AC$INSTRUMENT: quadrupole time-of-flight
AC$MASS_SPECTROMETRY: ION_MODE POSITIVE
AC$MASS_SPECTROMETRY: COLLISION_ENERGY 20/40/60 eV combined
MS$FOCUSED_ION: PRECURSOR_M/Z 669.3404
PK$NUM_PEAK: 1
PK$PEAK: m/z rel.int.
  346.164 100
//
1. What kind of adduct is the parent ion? [2M+Na]+
2. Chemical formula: C18H21N5O
3. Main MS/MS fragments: 346.164 C18H21N5NaO+
